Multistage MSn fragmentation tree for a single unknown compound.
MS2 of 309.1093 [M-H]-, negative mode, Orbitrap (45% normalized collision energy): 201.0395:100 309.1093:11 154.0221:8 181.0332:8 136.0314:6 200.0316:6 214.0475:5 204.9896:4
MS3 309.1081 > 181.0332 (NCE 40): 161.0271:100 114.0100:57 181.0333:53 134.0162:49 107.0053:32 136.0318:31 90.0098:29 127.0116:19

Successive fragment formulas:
C13H12F3N6- -(C6H9FN2)-> C7H3F2N4-
{"formula": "C13H13F3N6", "smiles": "Cn1cc(CCNc2nccn3nc(C(F)(F)F)cc23)cn1"}
